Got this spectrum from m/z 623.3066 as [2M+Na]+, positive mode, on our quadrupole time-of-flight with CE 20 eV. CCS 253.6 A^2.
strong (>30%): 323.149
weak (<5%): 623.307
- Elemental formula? C16H20N4O2
- Fragment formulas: 323.149 C16H20N4NaO2+
- From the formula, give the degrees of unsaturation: 9
